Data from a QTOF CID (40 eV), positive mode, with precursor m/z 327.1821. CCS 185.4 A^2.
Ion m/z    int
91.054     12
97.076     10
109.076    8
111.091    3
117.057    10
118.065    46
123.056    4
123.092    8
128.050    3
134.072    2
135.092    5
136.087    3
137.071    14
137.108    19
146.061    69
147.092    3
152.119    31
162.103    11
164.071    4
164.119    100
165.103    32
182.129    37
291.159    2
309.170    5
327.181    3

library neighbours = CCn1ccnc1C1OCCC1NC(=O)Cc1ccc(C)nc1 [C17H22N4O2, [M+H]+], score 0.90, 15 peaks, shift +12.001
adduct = [M+H]+
formula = C18H22N4O2
fragments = 164.119 C9H14N3+; 146.061 C9H8NO+; 118.065 C8H8N+
rdbe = 10
groups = amide, pyridine, imidazole
smiles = C1C(C(=O)NC2CCOC2c2nccn2CC)C1c1cccnc1
